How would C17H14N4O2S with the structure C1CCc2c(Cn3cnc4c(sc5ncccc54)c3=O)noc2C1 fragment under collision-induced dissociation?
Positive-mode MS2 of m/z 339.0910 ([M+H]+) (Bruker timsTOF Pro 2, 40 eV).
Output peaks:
mz,intensity,formula
80.0504,23,C5H6N+
135.0153,35,
136.0755,106,C8H10NO+
161.0172,124,
177.0136,23,
188.0281,449,C9H6N3S+
189.0123,48,
204.0232,938,C9H6N3OS+
216.0222,41,C10H6N3OS+
217.0312,999,
243.0339,146,
339.0925,109,C17H15N4O2S+
